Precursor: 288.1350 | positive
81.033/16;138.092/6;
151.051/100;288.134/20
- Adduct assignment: [M+H]+
- Candidate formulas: C10H20F3N3OS (-0.7 ppm), C15H17N3O3 (+2.5 ppm), C12H24ClF2NS (-3.1 ppm), C10H17F4N3O2 (+7.1 ppm), C10H23FNO5P (-7.2 ppm); 27 CHNOPSFCl formulas within 10 ppm
- Chemical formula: C15H17N3O3
- Assigned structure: COc1ncccc1NC(=O)N(Cc1ccco1)C1CC1
- Give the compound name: 3-cyclopropyl-3-[(furan-2-yl)methyl]-1-(2-methoxypyridin-3-yl)urea
- MS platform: Bruker timsTOF Pro 2
- Energy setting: 20 eV
- Collision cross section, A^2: 169.1
